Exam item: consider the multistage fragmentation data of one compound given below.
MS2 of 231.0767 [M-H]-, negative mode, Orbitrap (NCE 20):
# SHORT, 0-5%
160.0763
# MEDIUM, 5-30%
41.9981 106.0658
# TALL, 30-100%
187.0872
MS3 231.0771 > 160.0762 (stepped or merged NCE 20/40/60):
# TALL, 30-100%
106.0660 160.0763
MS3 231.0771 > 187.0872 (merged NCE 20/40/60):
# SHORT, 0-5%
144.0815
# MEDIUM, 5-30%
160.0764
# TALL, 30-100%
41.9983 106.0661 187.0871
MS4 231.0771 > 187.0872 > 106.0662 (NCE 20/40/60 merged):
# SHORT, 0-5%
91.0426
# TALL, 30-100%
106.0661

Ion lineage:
C12H11N2O3- -(C2HNO2)-> C10H10NO-
C12H11N2O3- -(CO2)-> C11H11N2O- -(C4H3NO)-> C7H8N-
1. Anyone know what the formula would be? C12H12N2O3
2. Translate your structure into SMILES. Cc1cccc(N2N=C(C(=O)O)CCC2=O)c1
